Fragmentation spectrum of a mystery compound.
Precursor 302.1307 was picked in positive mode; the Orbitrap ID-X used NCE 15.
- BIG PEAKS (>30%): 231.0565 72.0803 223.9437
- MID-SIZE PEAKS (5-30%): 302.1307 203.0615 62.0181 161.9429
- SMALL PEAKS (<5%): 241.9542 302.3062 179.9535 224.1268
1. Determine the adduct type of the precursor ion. [M+H]+
2. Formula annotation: C16H16FN3O2
3. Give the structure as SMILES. O=C(Cn1nc(-c2ccccc2F)ccc1=O)N1CCCC1
